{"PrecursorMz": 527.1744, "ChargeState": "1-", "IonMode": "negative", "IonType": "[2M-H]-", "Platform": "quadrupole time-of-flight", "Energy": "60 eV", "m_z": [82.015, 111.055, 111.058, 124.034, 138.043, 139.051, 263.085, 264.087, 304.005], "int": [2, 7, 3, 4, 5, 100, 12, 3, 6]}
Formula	C13H13FN2O3
Smiles	O=C1NC2(CC2)C(=O)NC1Cc1ccc(O)c(F)c1
